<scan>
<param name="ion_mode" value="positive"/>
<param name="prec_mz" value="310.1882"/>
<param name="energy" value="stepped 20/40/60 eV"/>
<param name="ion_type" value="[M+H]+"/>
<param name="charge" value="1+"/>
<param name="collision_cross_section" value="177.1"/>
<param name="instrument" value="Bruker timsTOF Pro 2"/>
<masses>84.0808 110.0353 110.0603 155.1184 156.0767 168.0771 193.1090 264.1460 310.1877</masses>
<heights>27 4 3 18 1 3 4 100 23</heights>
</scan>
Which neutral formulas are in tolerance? C11H24FN5O4 (-1.0 ppm), C14H23N5O3 (+2.7 ppm), C12H25F2N5S (+3.4 ppm), C14H26ClF2N3 (+8.4 ppm); 13 CHNOPSFCl formulas within 10 ppm. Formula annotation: C14H23N5O3. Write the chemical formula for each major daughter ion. 264.1460 C12H18N5O2+; 155.1184 C8H15N2O+; 84.0808 C5H10N+. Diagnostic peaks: 84.0808 = tetrahydropyridinium (piperidine type). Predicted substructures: ester, urea, piperidine, imidazole. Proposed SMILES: CCNC(=O)N1CCC(n2cnc(C(=O)OCC)c2N)CC1.
